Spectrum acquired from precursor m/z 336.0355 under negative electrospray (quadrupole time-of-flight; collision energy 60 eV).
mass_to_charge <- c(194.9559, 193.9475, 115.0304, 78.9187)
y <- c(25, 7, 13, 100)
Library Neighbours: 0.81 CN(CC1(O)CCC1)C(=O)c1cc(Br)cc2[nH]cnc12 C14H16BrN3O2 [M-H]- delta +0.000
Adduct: [M-H]-
Neutral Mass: 337.0426
Formula: C14H16BrN3O2
Precursor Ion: C14H15BrN3O2-
Smiles: O=C(NCC1(CCO)CC1)c1cc(Br)cc2[nH]cnc12
